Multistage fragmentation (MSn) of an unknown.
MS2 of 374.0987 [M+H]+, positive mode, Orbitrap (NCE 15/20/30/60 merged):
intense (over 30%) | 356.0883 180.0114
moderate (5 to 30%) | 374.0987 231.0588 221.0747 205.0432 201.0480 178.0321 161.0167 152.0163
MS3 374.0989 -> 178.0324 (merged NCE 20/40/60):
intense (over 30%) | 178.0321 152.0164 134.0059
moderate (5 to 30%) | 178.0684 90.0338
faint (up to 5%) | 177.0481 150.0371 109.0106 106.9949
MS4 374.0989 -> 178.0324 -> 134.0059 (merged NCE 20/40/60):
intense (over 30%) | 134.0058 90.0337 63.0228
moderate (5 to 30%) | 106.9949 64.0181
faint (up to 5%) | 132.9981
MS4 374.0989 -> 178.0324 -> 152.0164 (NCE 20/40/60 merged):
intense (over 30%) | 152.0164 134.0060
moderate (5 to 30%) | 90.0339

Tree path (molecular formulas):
C18H20N3O2S2+ -(C9H12N2OS)-> C9H8NOS+ -(C2H4O)-> C7H4NS+
C18H20N3O2S2+ -(C9H12N2OS)-> C9H8NOS+ -(C2H2)-> C7H6NOS+
- Elemental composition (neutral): C18H19N3O2S2
- Give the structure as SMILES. O=C(c1nc2ccccc2s1)N1CCN(CC(O)c2cccs2)CC1
